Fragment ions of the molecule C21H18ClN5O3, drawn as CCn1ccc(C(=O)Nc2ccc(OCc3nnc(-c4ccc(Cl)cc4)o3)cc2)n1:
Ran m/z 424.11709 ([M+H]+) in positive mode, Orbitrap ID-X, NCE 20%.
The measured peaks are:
**tall [above 30% of base peak]** 141.06576 123.05519
**medium [5-30%]** 424.11652 231.10030 230.09251
**short [below 5%]** 406.10620 275.06973
